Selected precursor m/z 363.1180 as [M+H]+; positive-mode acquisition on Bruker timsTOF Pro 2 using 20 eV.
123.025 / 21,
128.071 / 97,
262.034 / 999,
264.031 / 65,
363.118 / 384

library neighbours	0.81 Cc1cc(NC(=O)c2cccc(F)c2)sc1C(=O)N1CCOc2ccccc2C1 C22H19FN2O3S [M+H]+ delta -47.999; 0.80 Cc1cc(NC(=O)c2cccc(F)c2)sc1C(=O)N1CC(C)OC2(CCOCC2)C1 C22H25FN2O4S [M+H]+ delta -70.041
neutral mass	362.1100
formula	C18H19FN2O3S
fragments	262.034 C13H9FNO2S+, 128.071 C6H10NO2+
smiles	Cc1cc(NC(=O)c2cccc(F)c2)sc1C(=O)N1CCOC(C)C1
